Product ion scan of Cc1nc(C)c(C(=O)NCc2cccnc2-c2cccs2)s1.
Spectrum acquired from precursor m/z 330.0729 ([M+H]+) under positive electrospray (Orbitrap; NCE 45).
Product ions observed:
174.037 | 1.00; 173.030 | 0.08; 162.037 | 0.03; 147.026 | 0.03; 140.016 | 0.37; 130.065 | 0.08; 112.021 | 0.07
